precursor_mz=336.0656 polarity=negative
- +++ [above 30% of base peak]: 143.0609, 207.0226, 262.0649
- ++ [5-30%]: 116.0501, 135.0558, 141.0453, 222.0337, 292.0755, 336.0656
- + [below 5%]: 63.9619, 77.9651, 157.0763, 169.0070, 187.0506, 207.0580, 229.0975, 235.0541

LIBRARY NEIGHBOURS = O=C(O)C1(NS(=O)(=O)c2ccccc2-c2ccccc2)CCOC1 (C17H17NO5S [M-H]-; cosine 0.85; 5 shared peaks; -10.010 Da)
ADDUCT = [M-H]-
CANDIDATE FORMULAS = C9H13ClF5N5O (0.0 ppm), C14H15N3O5S (-1.1 ppm), C13H18F2NO3PS (+4.7 ppm); 45 CHNOPSFCl formulas within 5 ppm
FORMULA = C14H15N3O5S
NEUTRAL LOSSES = CO2 (carbon dioxide) to 292.0755
RDBE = 9
GROUPS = carboxylic acid, sulfonamide, benzene ring, pyrazole
SMILES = O=C(O)C1(NS(=O)(=O)c2cnn(-c3ccccc3)c2)CCOC1
INSTRUMENT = Orbitrap ID-X
COLLISION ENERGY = 30% (normalized)
